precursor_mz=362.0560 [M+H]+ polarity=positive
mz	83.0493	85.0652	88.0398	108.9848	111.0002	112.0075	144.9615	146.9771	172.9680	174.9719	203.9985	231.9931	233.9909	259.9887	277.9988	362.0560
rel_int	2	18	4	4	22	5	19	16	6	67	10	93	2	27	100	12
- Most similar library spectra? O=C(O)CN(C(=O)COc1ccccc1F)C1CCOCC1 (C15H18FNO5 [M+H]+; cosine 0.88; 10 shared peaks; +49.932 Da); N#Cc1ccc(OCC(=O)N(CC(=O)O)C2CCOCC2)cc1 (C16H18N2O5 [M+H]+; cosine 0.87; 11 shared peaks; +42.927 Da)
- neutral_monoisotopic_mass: 361.0484
- Candidate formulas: C15H17Cl2NO5 (+1.0 ppm), C15H7N9OS (-1.9 ppm), C11H15N5O5S2 (-7.6 ppm); 132 CHNOPSFCl formulas within 10 ppm
- Formula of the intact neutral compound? C15H17Cl2NO5
- What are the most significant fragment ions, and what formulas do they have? 277.9988 C10H10Cl2NO4+, 259.9887 C10H8Cl2NO3+, 231.9931 C9H8Cl2NO2+, 174.9719 C7H5Cl2O+, 111.0002 C6H4Cl+
- Structure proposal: O=C(O)CN(C(=O)COc1ccc(Cl)cc1Cl)C1CCOCC1
- Assigned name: 2-[2-(2,4-dichlorophenoxy)-N-(oxan-4-yl)acetamido]acetic acid
- Instrument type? Bruker timsTOF Pro 2
- CE: stepped 20/40/60 eV
- CCS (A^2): 182.6
